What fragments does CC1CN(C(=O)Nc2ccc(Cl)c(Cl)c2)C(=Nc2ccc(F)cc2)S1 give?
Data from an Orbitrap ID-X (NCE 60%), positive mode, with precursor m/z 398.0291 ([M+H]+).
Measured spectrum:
| m/z | rel. int. | ion |
|---|---|---|
| 58.065 | 80 | C3H8N+ |
| 154.012 | 64 | C7H5FNS+ |
| 211.070 | 100 | C10H12FN2S+ |
